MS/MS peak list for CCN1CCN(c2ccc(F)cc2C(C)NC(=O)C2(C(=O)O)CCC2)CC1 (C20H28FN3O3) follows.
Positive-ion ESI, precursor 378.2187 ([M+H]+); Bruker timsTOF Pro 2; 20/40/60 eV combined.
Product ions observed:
[84.0813] 42 C5H10N+, [135.0481] 4 C8H6FN+, [136.0560] 9 C8H7FN+, [148.0559] 10 C9H7FN+, [149.0623] 9, [150.0717] 12 C9H9FN+, [162.0717] 14 C10H9FN+, [163.0791] 12 C10H10FN+, [164.0869] 7 C10H11FN+, [170.0816] 3 C8H12NO3+, [176.0875] 3 C11H11FN+, [178.1031] 46 C11H13FN+, [191.0985] 3 C11H12FN2+, [205.1144] 3 C12H14FN2+, [206.1218] 35 C12H15FN2+, [209.1455] 17 C12H18FN2+, [235.1610] 80 C14H20FN2+, [252.1876] 8 C14H23FN3+, [334.2297] 43 C19H29FN3O+, [378.2192] 100 C20H29FN3O3+
Ion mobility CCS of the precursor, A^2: 185.6
